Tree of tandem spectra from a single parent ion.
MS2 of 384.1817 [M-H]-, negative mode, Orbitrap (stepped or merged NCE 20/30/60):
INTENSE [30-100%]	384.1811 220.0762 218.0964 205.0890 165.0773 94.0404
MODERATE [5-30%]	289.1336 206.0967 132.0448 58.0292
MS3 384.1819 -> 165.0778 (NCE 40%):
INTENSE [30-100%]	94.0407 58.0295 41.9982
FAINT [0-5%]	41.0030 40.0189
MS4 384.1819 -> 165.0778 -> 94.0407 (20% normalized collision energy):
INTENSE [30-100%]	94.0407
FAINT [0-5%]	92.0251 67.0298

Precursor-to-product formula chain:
C23H22N5O- -(C16H13N)-> C7H9N4O- -(C3H5NO)-> C4H4N3-
Which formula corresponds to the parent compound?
C23H23N5O
Connectivity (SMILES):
O=C(CCNc1ncccn1)NCC(c1ccccc1)c1c[nH]c2ccccc12
